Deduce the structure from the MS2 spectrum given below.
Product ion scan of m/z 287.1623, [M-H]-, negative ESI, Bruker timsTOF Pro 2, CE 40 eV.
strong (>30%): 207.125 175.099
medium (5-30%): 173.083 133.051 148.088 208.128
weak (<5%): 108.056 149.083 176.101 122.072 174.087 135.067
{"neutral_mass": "288.1699", "precursor_ion": "C14H19N6O-", "fragments": "207.125 C10H15N4O-; 175.099 C9H11N4-; 173.083 C9H9N4-; 148.088 C8H10N3-; 133.051 C6H5N4-", "formula": "C14H20N6O", "rdbe": "8", "groups": "methoxy; tertiary amine; pyrrolidine; pyrazole", "smiles": "COC1CC(c2nc(C3CC3)n[nH]2)N(Cc2ccn[nH]2)C1"}
